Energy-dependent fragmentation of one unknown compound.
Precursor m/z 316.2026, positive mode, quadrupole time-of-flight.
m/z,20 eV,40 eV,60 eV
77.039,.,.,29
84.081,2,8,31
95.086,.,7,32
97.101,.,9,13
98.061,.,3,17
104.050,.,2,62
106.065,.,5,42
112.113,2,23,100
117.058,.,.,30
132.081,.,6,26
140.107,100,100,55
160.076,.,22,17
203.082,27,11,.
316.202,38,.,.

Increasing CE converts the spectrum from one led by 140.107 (C8H14NO+) to one led by 112.113 (C7H14N+).
Precursor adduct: [M+H]+
Annotate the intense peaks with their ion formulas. 203.082 C11H11N2O2+, 160.076 C10H10NO+, 140.107 C8H14NO+, 132.081 C9H10N+, 117.058 C8H7N+, 112.113 C7H14N+, 106.065 C7H8N+, 104.050 C7H6N+
Empirical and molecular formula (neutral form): C18H25N3O2
What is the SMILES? CCC1CCCCN1C(=O)NC1CCN(c2ccccc2)C1=O
